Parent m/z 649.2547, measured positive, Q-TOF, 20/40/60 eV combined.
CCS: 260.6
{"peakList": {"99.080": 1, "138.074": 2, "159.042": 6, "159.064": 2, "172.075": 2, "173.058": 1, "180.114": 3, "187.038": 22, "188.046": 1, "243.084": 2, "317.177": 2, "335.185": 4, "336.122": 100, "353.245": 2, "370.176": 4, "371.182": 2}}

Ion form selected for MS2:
[2M+Na]+
So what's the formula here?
C18H19NO4
Structure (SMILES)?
COc1ccc(C(NC(=O)c2cc(C)ccc2C)C(=O)O)cc1
